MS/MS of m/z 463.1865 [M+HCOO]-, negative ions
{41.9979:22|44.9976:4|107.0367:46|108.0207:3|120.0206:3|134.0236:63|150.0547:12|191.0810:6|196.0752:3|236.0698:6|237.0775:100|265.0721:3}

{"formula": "C25H26N2O4", "smiles": "C(c1ccccc1)C(NC(=O)c1ccc(OC)cc1)C(=O)Nc1ccc(OCC)cc1", "instrument": "Orbitrap ID-X", "collision_energy": "NCE 60"}
